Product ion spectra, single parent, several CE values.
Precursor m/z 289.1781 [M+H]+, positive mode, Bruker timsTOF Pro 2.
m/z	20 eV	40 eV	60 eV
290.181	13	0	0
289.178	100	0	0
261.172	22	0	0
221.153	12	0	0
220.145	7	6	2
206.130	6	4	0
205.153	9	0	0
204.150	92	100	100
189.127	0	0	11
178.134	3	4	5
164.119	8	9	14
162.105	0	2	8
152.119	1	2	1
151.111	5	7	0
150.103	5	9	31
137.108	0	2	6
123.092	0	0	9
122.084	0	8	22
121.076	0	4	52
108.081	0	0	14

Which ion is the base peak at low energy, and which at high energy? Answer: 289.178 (C14H21N6O+) and 204.150 (C12H18N3+), respectively.
- Which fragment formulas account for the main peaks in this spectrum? 204.150 C12H18N3+; 164.119 C9H14N3+; 150.103 C8H12N3+; 122.084 C7H10N2+; 121.076 C7H9N2+
- Elemental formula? C14H20N6O
- What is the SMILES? CCc1nc(C)cc(N2CCC(O)(Cn3ccnn3)C2)n1
